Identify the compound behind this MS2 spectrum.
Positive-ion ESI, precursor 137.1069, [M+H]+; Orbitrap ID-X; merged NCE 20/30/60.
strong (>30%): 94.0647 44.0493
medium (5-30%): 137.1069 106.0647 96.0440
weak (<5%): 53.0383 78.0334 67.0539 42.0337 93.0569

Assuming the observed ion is [M+H]+, M is 137.1069 - 1.0073 = 136.0996 Da.
Only C8H12N2 satisfies the 5 ppm criterion, deviating by -3.1 ppm (RDBE 4).
Formulas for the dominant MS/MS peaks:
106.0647 C7H8N+, loss of methylamine (CH5N)
94.0647 C6H8N+, loss of C2H5N
44.0493 C2H6N+, loss of C6H7N
Record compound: betahistine [C8H12N2] CNCCc1ccccn1
Likely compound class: Amines
